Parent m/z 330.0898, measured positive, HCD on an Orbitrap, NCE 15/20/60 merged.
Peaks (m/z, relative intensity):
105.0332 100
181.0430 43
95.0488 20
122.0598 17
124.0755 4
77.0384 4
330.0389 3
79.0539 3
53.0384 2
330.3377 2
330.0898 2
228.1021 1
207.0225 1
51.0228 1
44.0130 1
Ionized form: [M+H]+. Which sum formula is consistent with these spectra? C16H15N3O3S. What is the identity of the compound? N-benzoyl-N'-(3-methoxyphenyl)dicarbonimidothioic diamide. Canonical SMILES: COc1cccc(NC(=O)NC(=S)NC(=O)c2ccccc2)c1.
